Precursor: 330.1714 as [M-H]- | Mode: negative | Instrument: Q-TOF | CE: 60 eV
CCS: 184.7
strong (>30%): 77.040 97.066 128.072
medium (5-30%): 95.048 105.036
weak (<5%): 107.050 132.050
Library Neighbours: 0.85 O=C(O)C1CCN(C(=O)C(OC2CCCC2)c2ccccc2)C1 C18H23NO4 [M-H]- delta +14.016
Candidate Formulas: C19H25NO4 (+1.0 ppm), C14H28F3NO2S (-1.8 ppm), C9H23F2N7O4 (+2.2 ppm), C13H27F2NO6 (-5.9 ppm); 28 CHNOPSFCl formulas within 10 ppm
Formula: C19H25NO4
Groups: carboxylic acid; amide; benzene ring; piperidine
Smiles: C1CCCC1OC(C(=O)N1CCCC(C(=O)O)C1)c1ccccc1
